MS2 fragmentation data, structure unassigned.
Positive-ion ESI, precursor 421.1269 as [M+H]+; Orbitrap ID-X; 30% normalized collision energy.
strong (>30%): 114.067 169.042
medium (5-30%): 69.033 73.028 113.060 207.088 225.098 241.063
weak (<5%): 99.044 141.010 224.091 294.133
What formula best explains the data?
C19H21ClN4O5
Please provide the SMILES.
Cn1c(=O)c2c(ncn2CCOC(=O)C(C)(C)Oc2ccc(Cl)cc2)n(C)c1=O
Name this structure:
Etofylline clofibrate
